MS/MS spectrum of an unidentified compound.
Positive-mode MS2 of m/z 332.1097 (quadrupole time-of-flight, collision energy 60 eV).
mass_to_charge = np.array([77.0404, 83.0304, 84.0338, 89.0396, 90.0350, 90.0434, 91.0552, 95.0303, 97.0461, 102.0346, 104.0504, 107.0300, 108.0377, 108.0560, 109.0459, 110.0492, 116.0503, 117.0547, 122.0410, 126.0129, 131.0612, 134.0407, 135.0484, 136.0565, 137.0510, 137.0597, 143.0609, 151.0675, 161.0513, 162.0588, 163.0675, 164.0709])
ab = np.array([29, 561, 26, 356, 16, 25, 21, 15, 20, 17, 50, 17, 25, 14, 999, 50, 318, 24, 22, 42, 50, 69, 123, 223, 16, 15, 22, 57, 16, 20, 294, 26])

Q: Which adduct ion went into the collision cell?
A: [M+H]+
Q: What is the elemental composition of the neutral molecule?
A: C14H14FN7S
Q: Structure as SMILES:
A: Cc1ccc(F)c(-n2nnnc2CSc2nncn2C2CC2)c1
